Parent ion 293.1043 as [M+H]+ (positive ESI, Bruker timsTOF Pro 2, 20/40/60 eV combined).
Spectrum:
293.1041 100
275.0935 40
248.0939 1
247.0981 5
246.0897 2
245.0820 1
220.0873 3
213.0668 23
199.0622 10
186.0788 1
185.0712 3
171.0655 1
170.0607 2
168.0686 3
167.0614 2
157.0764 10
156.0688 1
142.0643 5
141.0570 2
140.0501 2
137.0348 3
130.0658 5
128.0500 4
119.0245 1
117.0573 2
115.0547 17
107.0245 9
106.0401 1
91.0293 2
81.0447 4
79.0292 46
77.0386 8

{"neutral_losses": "H2O (water) to 275.0935", "diagnostic_ions": "77.0386 = phenyl", "formula": "C16H12N4O2", "groups": "amide; benzene ring; pyridine", "smiles": "O=C(Nc1cccnc1Oc1ccccc1)c1cnccn1"}
